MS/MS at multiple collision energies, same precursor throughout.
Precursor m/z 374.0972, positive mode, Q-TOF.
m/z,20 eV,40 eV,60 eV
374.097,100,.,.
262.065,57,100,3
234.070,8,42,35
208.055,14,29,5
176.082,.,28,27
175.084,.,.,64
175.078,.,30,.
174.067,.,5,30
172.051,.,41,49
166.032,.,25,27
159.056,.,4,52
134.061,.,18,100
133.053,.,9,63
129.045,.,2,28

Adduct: [M+H]+
Fragments: 234.070 C11H12N3OS+
Formula: C18H16FN3O3S
Smiles: COc1ccc(-c2nsc(NC(=O)C(C)Oc3ccc(F)cc3)n2)cc1
Name: 2-(4-fluorophenoxy)-N-[3-(4-methoxyphenyl)-1,2,4-thiadiazol-5-yl]propanamide
